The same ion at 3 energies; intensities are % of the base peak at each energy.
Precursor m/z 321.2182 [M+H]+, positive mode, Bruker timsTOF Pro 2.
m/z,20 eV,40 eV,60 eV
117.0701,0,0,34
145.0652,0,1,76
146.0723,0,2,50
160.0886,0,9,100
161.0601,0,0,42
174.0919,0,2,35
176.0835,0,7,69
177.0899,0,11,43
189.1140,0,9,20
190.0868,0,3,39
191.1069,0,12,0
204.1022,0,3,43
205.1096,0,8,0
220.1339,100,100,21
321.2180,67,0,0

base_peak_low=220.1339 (C13H18NO2+); base_peak_high=160.0886 (C11H12O+)
Q: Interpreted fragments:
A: 220.1339 C13H18NO2+; 204.1022 C12H14NO2+; 191.1069 C12H15O2+; 190.0868 C11H12NO2+; 189.1140 C12H15NO+; 177.0899 C11H13O2+; 176.0835 C11H12O2+; 174.0919 C11H12NO+
Q: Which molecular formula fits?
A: C18H28N2O3
Q: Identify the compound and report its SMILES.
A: COc1cc2c(cc1OC)CCN(CCC(=O)NC(C)C)CC2
